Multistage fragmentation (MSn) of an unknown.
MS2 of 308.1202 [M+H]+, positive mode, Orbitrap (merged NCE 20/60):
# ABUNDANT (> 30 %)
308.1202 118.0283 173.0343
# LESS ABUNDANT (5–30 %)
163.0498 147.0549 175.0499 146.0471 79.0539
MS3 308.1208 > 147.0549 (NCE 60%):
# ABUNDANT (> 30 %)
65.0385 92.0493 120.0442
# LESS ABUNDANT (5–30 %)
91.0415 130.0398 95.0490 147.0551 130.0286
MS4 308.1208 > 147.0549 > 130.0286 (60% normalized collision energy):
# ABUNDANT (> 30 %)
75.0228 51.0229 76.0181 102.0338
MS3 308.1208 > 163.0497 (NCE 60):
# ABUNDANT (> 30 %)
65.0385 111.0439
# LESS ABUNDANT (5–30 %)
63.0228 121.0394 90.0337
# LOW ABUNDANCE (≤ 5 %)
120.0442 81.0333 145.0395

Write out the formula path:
C15H16F2N3O2+ -(C7H9F2NO)-> C8H7N2O+ -(H3N)-> C8H4NO+
What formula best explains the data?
C15H15F2N3O2
Structure, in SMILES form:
O=C(c1ccc2c(=O)[nH]cnc2c1)N1CCC(C(F)F)CC1
